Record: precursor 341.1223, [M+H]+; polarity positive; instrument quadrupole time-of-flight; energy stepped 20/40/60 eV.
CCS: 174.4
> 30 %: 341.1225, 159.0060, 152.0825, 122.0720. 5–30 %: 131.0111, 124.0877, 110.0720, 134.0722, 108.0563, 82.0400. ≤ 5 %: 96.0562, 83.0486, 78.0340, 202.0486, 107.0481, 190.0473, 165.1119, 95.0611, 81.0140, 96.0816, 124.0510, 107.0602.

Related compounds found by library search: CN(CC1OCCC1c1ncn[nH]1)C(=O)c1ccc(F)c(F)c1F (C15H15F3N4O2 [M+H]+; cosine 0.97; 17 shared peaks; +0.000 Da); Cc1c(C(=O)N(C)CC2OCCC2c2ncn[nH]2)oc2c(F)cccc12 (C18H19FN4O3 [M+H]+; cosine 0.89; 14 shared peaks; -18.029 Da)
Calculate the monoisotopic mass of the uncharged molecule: 340.1147
Possible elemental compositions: C15H15F3N4O2 (+0.9 ppm), C19H23Cl2F (-3.1 ppm), C18H14F2N4O (+4.3 ppm), C18H22F2S2 (+5.7 ppm); 77 CHNOPSFCl formulas within 10 ppm
Candidate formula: C15H15F3N4O2
Canonical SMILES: c1(F)cc(F)c(C(=O)N(C)CC2OCCC2c2ncn[nH]2)cc1F
Compound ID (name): 2,4,5-trifluoro-N-methyl-N-{[(2S,3S)-3-(1H-1,2,4-triazol-5-yl)oxolan-2-yl]methyl}benzamide
